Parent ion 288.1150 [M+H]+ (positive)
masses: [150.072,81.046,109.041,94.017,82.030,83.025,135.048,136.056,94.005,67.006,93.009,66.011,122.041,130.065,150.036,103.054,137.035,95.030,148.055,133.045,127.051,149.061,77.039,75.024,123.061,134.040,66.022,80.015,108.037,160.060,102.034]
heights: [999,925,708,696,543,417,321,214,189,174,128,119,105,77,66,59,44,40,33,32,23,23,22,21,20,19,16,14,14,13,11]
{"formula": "C15H14FN3O2", "smiles": "COc1ccc(C(=O)N2CCCc3cc(F)ccc32)nn1", "instrument": "Bruker timsTOF Pro 2", "collision_energy": "60 eV", "ccs": "162.9"}
